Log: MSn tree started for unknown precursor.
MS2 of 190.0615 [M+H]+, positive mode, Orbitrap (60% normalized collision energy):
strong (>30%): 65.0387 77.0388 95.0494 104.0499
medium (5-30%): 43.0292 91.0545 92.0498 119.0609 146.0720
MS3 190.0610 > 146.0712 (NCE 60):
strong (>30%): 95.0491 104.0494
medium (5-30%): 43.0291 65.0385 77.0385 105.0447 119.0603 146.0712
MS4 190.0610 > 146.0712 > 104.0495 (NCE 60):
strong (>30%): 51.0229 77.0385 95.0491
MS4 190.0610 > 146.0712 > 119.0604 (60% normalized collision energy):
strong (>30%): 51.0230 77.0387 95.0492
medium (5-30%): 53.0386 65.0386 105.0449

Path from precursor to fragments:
C9H8N3O2+ -(CO2)-> C8H8N3+ -(CH2N2)-> C7H6N+
C9H8N3O2+ -(CO2)-> C8H8N3+ -(CHN)-> C7H7N2+
FORMULA	C9H7N3O2
SMILES	O=C(O)c1ccc(-c2ncn[nH]2)cc1
